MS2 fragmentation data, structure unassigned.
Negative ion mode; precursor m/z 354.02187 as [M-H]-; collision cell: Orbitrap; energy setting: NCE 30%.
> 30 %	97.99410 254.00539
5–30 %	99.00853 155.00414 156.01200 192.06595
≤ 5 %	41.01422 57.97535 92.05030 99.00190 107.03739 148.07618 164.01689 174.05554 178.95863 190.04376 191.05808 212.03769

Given [M-H]-, one obtains M = 354.02187 + 1.0073 = 355.0291 Da.
Even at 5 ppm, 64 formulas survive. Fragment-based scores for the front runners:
C13H13N3O5S2 -1.5 ppm, 100%
C10H11F2N3O7S +1.6 ppm, 100%
C8H13F4N3O4S2 +2.2 ppm, 98%
Tie-break: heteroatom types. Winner C13H13N3O5S2 (-1.5 ppm, RDBE 9); runner-up C10H11F2N3O7S needs more element kinds.
Taking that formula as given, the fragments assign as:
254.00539 C9H8N3O2S2-, loss of C4H4O3
192.06595 C10H10NO3-, loss of C3H2N2O2S2
156.01200 C6H6NO2S-, loss of C7H6N2O3S
155.00414 C6H5NO2S-, loss of C7H7N2O3S
99.00853 C4H3O3-, loss of C9H9N3O2S2
97.99410 C3H2N2S-, loss of C10H10NO5S
What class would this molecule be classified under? Benzenoids > Benzene and substituted derivatives > Benzenesulfonamides
Answer: succinylsulfathiazole; C13H13N3O5S2; N(C(=O)CCC(=O)O)c1ccc(S(=O)(=O)Nc2nccs2)cc1
